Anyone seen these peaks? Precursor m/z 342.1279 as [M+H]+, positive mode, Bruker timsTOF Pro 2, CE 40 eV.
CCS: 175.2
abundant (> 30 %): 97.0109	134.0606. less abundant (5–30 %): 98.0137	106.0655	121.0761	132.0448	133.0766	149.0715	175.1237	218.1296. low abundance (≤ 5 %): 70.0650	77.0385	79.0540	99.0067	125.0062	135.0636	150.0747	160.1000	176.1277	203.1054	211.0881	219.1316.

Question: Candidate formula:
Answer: C18H19N3O2S
Question: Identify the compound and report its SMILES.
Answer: Cc1cccc(-c2nc(C(C)C)no2)c1NC(=O)Cc1cccs1
